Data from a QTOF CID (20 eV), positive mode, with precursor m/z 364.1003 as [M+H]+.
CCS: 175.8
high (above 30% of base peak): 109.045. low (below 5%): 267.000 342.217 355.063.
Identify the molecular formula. C18H18FNO4S. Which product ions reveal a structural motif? 109.045 = fluorobenzyl. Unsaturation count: 10. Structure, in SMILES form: CC(OCc1ccc(F)cc1)C(=O)NC1CS(=O)(=O)c2ccccc21.
